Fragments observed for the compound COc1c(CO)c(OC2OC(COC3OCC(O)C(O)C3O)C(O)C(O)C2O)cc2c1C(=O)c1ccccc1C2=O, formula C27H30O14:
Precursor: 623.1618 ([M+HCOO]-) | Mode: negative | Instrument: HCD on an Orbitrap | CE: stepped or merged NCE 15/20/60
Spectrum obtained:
149.0456	3	C5H9O5-
210.0316	29
236.0471	3	C15H8O3-
238.0262	16	C14H6O4-
253.0496	48	C15H9O4-
268.0367	5	C15H8O5-
283.0599	100	C16H11O5-
